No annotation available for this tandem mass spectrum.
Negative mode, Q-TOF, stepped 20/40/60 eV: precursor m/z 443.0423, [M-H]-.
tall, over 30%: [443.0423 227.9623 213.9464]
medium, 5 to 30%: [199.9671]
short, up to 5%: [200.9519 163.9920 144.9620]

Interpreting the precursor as [M-H]- gives M = 443.0423 + 1.0073, i.e. 444.0496 Da.
Got 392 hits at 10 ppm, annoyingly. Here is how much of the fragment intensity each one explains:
C13H15ClF2N4O9 0.0 ppm, 100%
C13H15Cl2N10O2P +0.4 ppm, 100%
C12H15F3N6O5S2 -0.4 ppm, 100%
C12H15F2N4O10P +0.4 ppm, 100%
C19H14Cl2N6O3 -2.0 ppm, 100%
Equal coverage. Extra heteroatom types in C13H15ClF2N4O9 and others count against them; C19H14Cl2N6O3 stands (-2.0 ppm, RDBE 15).
Can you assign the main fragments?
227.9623 C9H4Cl2NO2-, loss of C10H9N5O
213.9464 C8H2Cl2NO2-, loss of C11H11N5O
199.9671 C8H4Cl2NO-, loss of C11H9N5O2
144.9620 C6H3Cl2-, loss of C13H10N6O3
Pretty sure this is CCn1nnnc1-c1cccc(NC(=O)CN2C(=O)c3cc(Cl)c(Cl)cc3C2=O)c1 - formula checks out as C19H14Cl2N6O3.
